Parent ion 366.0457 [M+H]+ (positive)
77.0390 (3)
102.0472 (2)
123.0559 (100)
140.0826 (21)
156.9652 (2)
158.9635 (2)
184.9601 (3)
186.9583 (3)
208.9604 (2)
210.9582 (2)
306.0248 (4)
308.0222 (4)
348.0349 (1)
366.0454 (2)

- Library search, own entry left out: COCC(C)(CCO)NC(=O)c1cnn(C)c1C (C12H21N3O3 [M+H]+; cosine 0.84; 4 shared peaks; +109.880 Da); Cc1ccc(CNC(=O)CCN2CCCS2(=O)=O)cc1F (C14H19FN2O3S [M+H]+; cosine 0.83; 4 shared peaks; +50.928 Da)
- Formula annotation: C15H16BrN3O3
- Which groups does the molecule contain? carboxylic acid, amide, benzene ring, pyrazole, aryl bromide
- Inferred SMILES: Cc1cc(C(=O)NC(CC(=O)O)c2cccc(Br)c2)nn1C
- Which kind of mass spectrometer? Bruker timsTOF Pro 2
- Energy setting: stepped 20/40/60 eV
- Collision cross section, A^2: 178.5
